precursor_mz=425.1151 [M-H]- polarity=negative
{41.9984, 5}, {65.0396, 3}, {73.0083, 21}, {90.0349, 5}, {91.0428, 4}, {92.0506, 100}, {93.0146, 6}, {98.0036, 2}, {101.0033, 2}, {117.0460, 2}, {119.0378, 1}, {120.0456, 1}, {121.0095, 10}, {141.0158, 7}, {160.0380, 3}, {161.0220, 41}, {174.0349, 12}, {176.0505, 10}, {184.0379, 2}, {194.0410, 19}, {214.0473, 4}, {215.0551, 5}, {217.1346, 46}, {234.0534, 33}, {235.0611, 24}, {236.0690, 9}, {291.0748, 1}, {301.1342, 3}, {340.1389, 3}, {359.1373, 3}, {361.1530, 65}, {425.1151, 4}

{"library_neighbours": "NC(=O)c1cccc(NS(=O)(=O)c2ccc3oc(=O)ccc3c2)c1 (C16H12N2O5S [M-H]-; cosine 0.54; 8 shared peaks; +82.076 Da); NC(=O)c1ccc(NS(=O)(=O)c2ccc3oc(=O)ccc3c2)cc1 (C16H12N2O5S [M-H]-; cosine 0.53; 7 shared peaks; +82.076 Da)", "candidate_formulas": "C13H29F2N2O5PS2 (0.0 ppm), C20H21F3N2O3S (-0.3 ppm), C22H19FN2O6 (-0.8 ppm), C20H19ClF4N4 (-2.5 ppm), C21H22F3O4P (+3.7 ppm); 128 CHNOPSFCl formulas within 5 ppm", "formula": "C20H21F3N2O3S", "precursor_ion": "C20H20F3N2O3S-", "fragments": "217.1346 C13H17N2O-, 92.0506 C6H6N-, 90.0349 C6H4N-, 73.0083 C6H-, 41.9984 CNO-", "diagnostic_ions": "41.9984 = cyanate", "smiles": "O=C(c1ccc(NS(=O)(=O)c2cccc(C(F)(F)F)c2)cc1)N1CCCCCC1", "instrument": "Orbitrap ID-X, MSn scans merged into one pseudo-MS2", "collision_energy": "NCE 20/40/60/75 merged"}
